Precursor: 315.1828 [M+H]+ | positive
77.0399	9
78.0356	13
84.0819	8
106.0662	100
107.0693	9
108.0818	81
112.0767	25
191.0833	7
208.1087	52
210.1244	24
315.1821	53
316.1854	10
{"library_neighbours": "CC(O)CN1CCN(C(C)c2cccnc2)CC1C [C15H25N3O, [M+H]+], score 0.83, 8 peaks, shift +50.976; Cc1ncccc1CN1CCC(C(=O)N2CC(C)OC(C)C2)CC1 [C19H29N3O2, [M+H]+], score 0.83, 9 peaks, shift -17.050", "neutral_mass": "314.1743", "candidate_formulas": "C8H24FN8O2P (+3.6 ppm), C17H22N4O2 (+4.0 ppm), C10H19FN10O (+8.9 ppm); 26 CHNOPSFCl formulas within 10 ppm", "formula": "C17H22N4O2", "precursor_ion": "C17H23N4O2+", "diagnostic_ions": "84.0819 = tetrahydropyridinium (piperidine type)", "groups": "amide, tertiary amine, pyridine, piperidine", "smiles": "Cc1cc(NC(=O)C2CCN(C(C)c3cccnc3)CC2)no1", "name": "N-(5-methyl-1,2-oxazol-3-yl)-1-[1-(pyridin-3-yl)ethyl]piperidine-4-carboxamide", "instrument": "Bruker timsTOF Pro 2", "collision_energy": "stepped 20/40/60 eV", "ccs": "177.7"}
